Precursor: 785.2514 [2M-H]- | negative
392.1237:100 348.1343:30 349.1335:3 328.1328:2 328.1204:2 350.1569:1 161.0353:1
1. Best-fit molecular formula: C19H18F3N3O3
2. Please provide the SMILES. O=C(O)c1ccc(C(=O)NC2CCN(c3ccc(C(F)(F)F)cn3)CC2)cc1
3. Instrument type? Bruker timsTOF Pro 2
4. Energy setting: 40 eV
5. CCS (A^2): 292.5
